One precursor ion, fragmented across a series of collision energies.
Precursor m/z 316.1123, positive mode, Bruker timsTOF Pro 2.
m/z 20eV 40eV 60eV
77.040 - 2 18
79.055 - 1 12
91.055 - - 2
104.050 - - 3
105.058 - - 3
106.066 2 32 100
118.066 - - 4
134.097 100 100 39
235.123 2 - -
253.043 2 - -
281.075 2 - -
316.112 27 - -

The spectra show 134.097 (C9H12N+) as the strongest signal at low energy, with 106.066 (C7H8N+) taking its place at high energy.
{"adduct": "[M+H]+", "fragments": "134.097 C9H12N+, 106.066 C7H8N+, 79.055 C6H7+, 77.040 C6H5+", "formula": "C16H17N3O2S", "smiles": "CCN(CC1=Nc2ccccc2S(=O)(=O)N1)c1ccccc1"}
